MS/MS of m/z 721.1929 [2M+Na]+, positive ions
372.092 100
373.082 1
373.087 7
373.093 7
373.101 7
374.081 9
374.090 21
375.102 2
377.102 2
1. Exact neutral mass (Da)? 349.1016
2. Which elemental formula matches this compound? C17H20ClN3OS
3. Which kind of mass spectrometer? Bruker timsTOF Pro 2
4. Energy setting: 20 eV
5. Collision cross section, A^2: 248.2
